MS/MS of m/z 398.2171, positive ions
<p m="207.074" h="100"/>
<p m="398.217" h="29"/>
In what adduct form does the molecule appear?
[M+H]+
Top-ranked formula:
C19H26F3N5O
Precursor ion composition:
C19H27F3N5O+
Major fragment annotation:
207.074 C8H10F3N2O+
Anyone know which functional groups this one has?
tertiary amine; pyridine; pyrrolidine; pyrazole; trifluoromethyl
Structure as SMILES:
Cc1cccc(NCC2CCN(Cc3c(C)nn(C)c3OCC(F)(F)F)C2)n1
MS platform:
Bruker timsTOF Pro 2
Energy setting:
20 eV
Collision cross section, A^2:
186.0
